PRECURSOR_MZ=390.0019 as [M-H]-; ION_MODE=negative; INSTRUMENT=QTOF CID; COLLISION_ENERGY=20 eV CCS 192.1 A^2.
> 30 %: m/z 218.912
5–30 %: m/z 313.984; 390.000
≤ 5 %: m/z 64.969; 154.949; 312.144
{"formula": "C14H18BrNO5S", "groups": "carboxylic acid; methoxy; sulfonamide; benzene ring; piperidine; aryl bromide", "smiles": "S(=O)(=O)(c1ccc(C(=O)O)cc1Br)N1CCC(C)C(OC)C1"}
